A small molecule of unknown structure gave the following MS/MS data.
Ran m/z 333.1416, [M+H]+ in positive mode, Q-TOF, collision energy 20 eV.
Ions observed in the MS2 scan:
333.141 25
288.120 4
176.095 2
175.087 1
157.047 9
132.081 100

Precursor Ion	C18H19F2N2O2+
Formula	C18H18F2N2O2
Rdbe	10
Groups	amide; aniline nitrogen; benzene ring
Smiles	O=C(CN1CCc2ccccc21)NCc1ccc(OC(F)F)cc1
